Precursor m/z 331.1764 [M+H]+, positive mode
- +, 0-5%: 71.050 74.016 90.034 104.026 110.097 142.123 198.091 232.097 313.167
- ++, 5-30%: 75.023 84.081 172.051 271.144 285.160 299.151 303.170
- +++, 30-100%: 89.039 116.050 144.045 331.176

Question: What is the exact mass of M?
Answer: 330.1692
Question: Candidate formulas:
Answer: C17H22N4O3 (-0.2 ppm), C15H24F2N4S (+0.5 ppm), C12H25F3N4OS (-3.0 ppm); 40 CHNOPSFCl formulas within 10 ppm
Question: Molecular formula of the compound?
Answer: C17H22N4O3
Question: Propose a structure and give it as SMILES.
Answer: COCC1CN(C(=O)c2cccc(-n3ccnn3)c2)CC(C)(C)O1
Question: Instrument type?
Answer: Bruker timsTOF Pro 2
Question: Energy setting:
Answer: 20/40/60 eV combined
Question: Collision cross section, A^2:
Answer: 188.9
